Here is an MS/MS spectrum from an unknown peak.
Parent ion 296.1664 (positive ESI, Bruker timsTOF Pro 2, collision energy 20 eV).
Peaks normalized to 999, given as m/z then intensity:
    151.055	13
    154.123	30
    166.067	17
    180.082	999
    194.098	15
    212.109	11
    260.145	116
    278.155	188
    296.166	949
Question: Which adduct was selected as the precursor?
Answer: [M+H]+
Question: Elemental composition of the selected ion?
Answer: C16H23FNO3+
Question: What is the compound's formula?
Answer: C16H22FNO3
Question: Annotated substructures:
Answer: alcohol, tertiary amine, benzene ring, aryl fluoride
Question: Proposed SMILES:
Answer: OC(CN1CCOc2cccc(F)c2C1)C1(O)CCCC1
